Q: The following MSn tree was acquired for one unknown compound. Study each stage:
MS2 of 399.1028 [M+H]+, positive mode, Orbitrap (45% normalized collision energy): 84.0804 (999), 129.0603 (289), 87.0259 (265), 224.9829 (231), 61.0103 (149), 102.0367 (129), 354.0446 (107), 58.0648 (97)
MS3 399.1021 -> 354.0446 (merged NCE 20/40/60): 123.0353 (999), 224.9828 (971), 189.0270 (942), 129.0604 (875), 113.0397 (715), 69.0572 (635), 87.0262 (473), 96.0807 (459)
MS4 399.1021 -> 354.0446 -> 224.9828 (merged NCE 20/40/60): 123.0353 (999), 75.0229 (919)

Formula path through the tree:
C15H22F3N2O3S2+ -(C2H7N)-> C13H15F3NO3S2+ -(C6H11NS)-> C7H4F3O3S+
Give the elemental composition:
C15H21F3N2O3S2
Any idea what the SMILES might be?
CN(C)CC1CSCCCN1S(=O)(=O)c1ccc(OC(F)(F)F)cc1
